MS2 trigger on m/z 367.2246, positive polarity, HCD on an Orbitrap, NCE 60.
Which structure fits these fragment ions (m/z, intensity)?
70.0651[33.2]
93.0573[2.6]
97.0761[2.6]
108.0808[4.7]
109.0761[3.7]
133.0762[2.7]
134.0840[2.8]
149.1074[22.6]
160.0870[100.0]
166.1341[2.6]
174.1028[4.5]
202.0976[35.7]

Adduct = [M+H]+
Formula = C20H26N6O
Groups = amide; pyrrolidine; pyrazole; pyrimidine
Smiles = Cc1nc2ccnn2c(C)c1CCC(=O)N1CCCC1c1c(C)n[nH]c1C
